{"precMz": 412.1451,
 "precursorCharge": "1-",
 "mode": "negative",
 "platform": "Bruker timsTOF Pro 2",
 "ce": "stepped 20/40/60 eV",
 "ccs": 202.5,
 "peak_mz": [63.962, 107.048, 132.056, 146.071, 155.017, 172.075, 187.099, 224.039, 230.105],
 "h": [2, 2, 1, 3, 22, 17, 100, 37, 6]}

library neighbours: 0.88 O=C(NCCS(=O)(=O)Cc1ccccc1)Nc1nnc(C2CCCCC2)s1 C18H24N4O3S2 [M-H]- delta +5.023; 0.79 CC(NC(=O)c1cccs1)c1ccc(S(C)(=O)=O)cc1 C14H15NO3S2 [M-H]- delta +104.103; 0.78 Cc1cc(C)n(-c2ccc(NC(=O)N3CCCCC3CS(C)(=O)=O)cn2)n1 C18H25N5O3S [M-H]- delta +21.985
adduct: [M-H]-
formula: C20H23N5O3S
smiles: Cc1cc(C)n(-c2ccc(NC(=O)NCCS(=O)(=O)Cc3ccccc3)cn2)n1
name: 3-[6-(3,5-dimethyl-1H-pyrazol-1-yl)pyridin-3-yl]-1-(2-phenylmethanesulfonylethyl)urea
